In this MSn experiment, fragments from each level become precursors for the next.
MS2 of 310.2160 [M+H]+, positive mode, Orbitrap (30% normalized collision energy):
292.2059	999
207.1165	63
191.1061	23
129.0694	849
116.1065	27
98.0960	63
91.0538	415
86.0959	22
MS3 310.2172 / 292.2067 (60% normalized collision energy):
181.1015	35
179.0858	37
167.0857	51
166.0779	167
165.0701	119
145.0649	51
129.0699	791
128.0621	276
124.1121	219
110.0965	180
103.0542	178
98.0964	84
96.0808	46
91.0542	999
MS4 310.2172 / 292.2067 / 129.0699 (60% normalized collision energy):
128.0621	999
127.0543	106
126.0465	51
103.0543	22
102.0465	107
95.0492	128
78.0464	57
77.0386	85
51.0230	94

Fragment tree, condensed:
C21H28NO+, minus H2O gives C21H26N+, minus C11H17N gives C10H9+
1. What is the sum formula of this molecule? C21H27NO
2. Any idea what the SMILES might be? OC(CCCN1CCCCC1)(c1ccccc1)c1ccccc1
3. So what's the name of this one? Diphenidol
